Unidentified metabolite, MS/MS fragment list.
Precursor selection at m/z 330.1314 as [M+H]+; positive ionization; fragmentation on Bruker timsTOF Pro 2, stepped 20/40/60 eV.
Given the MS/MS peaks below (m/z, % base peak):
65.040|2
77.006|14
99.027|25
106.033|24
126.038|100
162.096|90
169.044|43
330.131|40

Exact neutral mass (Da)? 329.1232. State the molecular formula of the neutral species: C14H23N3O2S2. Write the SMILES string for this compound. CCc1cnc(CNC(=O)N2CCS(=O)C(C)(C)CC2)s1.
